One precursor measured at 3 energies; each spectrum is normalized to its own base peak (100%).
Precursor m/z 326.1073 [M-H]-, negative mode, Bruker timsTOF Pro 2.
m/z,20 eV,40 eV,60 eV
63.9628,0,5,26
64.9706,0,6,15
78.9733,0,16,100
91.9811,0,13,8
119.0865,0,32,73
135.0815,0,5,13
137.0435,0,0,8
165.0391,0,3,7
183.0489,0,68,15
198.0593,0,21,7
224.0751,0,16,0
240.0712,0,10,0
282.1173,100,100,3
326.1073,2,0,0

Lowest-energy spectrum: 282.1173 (C14H20NO3S-) on top. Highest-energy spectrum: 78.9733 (HNO2S-) on top.
{"formula": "C15H21NO5S", "smiles": "O1CCN(S(=O)(=O)c2c(C)cc(C)cc2C)C(CC(=O)O)C1"}
